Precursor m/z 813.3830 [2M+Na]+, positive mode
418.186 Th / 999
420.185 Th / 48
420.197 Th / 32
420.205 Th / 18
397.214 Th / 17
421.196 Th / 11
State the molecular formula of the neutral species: C21H25N5O3. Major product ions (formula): 418.186 C21H25N5NaO3+. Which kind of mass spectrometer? Bruker timsTOF Pro 2. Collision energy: 40 eV. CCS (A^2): 279.3.
